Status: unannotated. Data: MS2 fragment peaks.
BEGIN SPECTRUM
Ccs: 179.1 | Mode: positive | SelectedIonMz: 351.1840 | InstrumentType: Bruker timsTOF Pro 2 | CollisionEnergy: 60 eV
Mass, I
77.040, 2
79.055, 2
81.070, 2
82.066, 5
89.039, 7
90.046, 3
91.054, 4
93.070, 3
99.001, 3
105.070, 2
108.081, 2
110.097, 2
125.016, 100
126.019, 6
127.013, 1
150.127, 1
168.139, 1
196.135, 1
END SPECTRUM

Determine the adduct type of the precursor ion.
[M+H]+
Composition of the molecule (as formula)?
C19H27ClN2O2
Tentative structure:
CN(Cc1ccccc1Cl)C(=O)C1CCOC1CC1CCNCC1
